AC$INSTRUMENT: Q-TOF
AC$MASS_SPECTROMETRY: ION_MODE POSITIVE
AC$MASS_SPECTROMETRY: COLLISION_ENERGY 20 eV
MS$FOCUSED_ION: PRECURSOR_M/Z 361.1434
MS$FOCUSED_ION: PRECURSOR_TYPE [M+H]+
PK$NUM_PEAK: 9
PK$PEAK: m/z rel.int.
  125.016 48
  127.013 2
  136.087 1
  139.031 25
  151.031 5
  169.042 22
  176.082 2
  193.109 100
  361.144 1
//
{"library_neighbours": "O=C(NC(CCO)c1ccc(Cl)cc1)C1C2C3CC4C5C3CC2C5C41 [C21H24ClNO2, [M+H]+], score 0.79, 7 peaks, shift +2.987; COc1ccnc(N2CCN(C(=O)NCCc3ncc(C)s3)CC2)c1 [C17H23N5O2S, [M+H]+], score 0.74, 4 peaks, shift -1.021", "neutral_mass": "360.1353", "candidate_formulas": "C21H22F2OS (+0.5 ppm), C18H21ClN4O2 (+2.3 ppm), C21H25FS2 (-5.7 ppm), C13H18F6N4O (-6.5 ppm); 93 CHNOPSFCl formulas within 10 ppm", "formula": "C18H21ClN4O2", "fragments": "193.109 C9H13N4O+, 169.042 C9H10ClO+, 151.031 C9H8Cl+, 139.031 C8H8Cl+, 125.016 C7H6Cl+", "diagnostic_ions": "125.016 = chlorobenzyl", "name": "3-(4-chlorophenyl)-3-({[3-(1,5-dimethyl-1H-pyrazol-4-yl)-1,2-oxazol-5-yl]methyl}amino)propan-1-ol", "smiles": "Cc1c(-c2cc(CNC(CCO)c3ccc(Cl)cc3)on2)cnn1C"}
